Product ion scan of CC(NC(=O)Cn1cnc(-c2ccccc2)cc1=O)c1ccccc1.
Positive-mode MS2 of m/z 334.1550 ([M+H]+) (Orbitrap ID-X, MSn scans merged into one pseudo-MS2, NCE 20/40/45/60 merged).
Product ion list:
mz|rel. int.
334.1546|100
173.0710|73
105.0697|49
103.0541|22
146.0599|19
51.0229|14
77.0385|13
129.0333|13
95.0490|10
79.0541|9
55.0177|9
104.0493|7
91.0541|6
213.0659|5
203.0816|5
117.0697|5
71.0238|4
70.0286|4
44.0131|4
230.0927|3
